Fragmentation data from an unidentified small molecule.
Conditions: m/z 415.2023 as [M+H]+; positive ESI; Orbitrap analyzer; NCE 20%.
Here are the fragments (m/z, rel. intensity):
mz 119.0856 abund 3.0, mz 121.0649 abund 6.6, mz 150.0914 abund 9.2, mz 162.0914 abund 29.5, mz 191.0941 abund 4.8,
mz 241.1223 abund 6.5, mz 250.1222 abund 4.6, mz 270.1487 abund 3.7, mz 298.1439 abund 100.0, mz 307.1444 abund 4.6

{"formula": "C26H26N2O3", "smiles": "c12ccccc1c(C(CNC(=O)COc1ccccc1C)c1ccc(OC)cc1)c[nH]2"}
